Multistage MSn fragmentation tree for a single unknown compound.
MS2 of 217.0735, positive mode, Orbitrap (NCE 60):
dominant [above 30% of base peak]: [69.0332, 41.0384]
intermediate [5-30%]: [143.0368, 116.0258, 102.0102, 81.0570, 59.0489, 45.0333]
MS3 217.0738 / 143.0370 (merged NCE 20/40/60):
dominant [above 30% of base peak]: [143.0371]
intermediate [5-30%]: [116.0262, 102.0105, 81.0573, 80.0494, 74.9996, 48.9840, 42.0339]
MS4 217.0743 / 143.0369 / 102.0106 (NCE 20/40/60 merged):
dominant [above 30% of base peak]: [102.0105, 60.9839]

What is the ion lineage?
C9H14ClN2O2+, minus C3H6O2 gives C6H8ClN2+, minus C2H3N gives C4H5ClN+
ADDUCT	[M+H]+
FORMULA	C9H13ClN2O2
SMILES	Cc1nn(CC(C)C(=O)O)c(C)c1Cl
